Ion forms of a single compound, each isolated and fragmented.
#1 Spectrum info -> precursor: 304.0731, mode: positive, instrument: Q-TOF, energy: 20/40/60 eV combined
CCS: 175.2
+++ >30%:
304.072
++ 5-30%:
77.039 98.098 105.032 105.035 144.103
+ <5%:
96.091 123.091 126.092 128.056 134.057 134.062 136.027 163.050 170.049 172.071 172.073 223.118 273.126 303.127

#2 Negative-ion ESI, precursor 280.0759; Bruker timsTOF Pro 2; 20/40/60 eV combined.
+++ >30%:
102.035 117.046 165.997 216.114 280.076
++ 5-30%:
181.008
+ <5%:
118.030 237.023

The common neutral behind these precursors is 281.0839 from 304.0731 as [M+Na]+, 281.0832 from 280.0759 as [M-H]-.
{"formula": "C12H15N3O3S", "fragments": "from the [M+Na]+ precursor, 105.032 C5H6NaO+, 77.039 C6H5+", "smiles": "CC(C)C(NS(=O)(=O)c1cccc(C#N)c1)C(N)=O"}
